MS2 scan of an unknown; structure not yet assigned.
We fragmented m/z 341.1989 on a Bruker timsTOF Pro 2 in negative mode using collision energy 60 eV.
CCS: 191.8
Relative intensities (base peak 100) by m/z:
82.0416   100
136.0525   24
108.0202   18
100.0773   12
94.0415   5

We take [M-H]-, so the intact neutral weighs 341.1989 + 1.0073 = 342.2062 Da.
Elemental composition C19H26N4O2 (+1.8 ppm, RDBE 9), picked from 33 formulas within 10 ppm.
Identify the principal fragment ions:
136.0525 C6H6N3O-, loss of C13H19NO
108.0202 C4H2N3O-, loss of C15H23NO
100.0773 C5H10NO-, loss of C14H15N3O
94.0415 C4H4N3-, loss of C15H21NO2
82.0416 C3H4N3-, loss of C16H21NO2
The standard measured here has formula C19H26N4O2 and structure CC(C)(C)C(=O)NCCC(=O)Nc1ccnn1CCc1ccccc1.
